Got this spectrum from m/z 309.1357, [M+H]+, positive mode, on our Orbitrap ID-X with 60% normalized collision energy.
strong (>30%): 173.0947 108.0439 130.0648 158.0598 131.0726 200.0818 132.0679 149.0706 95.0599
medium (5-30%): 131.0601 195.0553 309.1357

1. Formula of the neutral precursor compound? C17H16N4O2
2. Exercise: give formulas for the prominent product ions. 200.0818 C11H10N3O+; 195.0553 C12H7N2O+; 173.0947 C10H11N3+; 108.0439 C6H6NO+; 95.0599 C5H7N2+
3. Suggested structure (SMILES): Cc1cc(C)n(-c2ccc(C(=O)Nc3ccc(O)cc3)cn2)n1
4. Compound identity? 6-(3,5-DIMETHYL-1H-PYRAZOL-1-YL)-N-(4-HYDROXYPHENYL)PYRIDINE-3-CARBOXAMIDE
